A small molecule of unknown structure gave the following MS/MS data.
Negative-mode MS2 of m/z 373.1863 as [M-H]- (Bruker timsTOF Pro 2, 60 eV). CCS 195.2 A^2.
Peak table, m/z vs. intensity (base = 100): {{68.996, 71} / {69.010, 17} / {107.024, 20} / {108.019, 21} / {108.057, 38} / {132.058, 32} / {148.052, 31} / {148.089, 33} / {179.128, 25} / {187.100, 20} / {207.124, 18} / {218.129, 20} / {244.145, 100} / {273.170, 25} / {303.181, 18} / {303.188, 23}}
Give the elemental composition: C17H25F3N4O2
Report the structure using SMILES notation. O=C(Nc1c[nH]nc1C1CCCN(CC(O)C(F)(F)F)C1)C1CCCC1
